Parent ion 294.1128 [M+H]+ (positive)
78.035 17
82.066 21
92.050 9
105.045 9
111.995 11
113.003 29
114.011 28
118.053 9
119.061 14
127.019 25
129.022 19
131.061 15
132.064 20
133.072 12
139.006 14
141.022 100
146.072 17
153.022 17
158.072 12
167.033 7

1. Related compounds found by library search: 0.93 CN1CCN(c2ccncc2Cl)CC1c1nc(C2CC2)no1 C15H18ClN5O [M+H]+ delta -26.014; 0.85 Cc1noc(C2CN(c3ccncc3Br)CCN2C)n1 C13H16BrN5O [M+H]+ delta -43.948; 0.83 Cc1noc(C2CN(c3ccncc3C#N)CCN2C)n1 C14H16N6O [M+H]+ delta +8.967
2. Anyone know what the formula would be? C13H16ClN5O
3. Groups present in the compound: tertiary amine, pyridine, piperazine, aryl chloride
4. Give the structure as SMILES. Cc1noc(C2CN(c3ccncc3Cl)CCN2C)n1
5. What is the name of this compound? 4-(3-chloropyridin-4-yl)-1-methyl-2-(3-methyl-1,2,4-oxadiazol-5-yl)piperazine
6. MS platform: Bruker timsTOF Pro 2
7. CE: 60 eV
8. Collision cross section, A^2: 163.6
